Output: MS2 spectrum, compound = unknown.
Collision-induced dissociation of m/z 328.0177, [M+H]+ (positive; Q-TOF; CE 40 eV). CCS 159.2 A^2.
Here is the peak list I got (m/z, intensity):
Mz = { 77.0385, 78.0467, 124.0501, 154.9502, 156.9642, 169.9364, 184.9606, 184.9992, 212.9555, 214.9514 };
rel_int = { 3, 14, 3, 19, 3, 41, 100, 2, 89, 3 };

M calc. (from [M+H]+): 328.0177 - 1.0073 = 327.0104 Da
Elemental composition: C13H14BrNO4, -0.6 ppm, RDBE 7.
How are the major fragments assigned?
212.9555 C8H6BrO2+, loss of C5H9NO2
184.9606 C7H6BrO+, loss of C6H9NO3
169.9364 C6H3BrO+, loss of C7H12NO3
154.9502 C6H4Br+, loss of C7H11NO4
78.0467 C6H6+, loss of C7H9BrNO4
Record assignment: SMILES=Brc1ccc(OC)cc1C(=O)N(CC(=O)O)C1CC1; formula=C13H14BrNO4
